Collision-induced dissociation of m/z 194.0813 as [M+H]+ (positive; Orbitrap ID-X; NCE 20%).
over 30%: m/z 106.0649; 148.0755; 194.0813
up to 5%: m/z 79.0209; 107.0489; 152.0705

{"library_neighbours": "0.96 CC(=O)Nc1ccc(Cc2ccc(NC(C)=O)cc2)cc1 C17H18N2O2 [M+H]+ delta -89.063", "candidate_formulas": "C10H11NO3 (+0.7 ppm), C8H13F2NS (+1.8 ppm)", "formula": "C10H11NO3", "precursor_ion": "C10H12NO3+", "class": "Benzenoids / Benzene and substituted derivatives", "name": "actarit", "smiles": "c1cc(CC(=O)O)ccc1NC(C)=O"}
